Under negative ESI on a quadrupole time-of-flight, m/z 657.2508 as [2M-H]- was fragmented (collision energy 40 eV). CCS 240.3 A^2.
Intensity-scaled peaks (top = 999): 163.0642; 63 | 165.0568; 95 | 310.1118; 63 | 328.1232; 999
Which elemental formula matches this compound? C16H16FN5O2
2D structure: O=C1CC(C(=O)NCCNc2ncccn2)c2ccc(F)cc2N1
